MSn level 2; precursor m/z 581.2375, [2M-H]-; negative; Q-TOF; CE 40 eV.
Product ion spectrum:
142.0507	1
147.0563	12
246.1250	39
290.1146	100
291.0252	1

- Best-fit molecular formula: C14H17N3O4
- Annotate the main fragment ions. 290.1146 C14H16N3O4-; 246.1250 C13H16N3O2-; 147.0563 C8H7N2O-
- Identify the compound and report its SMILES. CC(C)C(NC(=O)c1ccc2[nH]c(=O)n(C)c2c1)C(=O)O
